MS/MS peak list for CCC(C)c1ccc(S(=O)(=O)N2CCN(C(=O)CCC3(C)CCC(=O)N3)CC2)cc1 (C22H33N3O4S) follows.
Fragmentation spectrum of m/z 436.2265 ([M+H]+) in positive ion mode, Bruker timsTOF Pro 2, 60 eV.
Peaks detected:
LARGE	81.0703 [C6H9+] 85.0764 [C4H9N2+] 109.0657 [C7H9O+] 111.0814 [C7H11O+] 137.0605 [C8H9O2+] 154.0872 [C8H12NO2+]
MEDIUM	77.0388 [C6H5+] 79.0548 [C6H7+] 83.0858 [C6H11+] 84.0812 [C5H10N+] 91.0553 [C7H7+] 93.0702 [C7H9+] 95.0503 [C6H7O+] 105.0707 [C8H9+] 126.0924 [C7H12NO+] 133.1019 [C10H13+] 161.1085 [C10H13N2+] 167.1179 [C9H15N2O+] 197.0621 [C10H13O2S+] 283.1477 [C14H23N2O2S+]
CCS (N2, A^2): 202.5
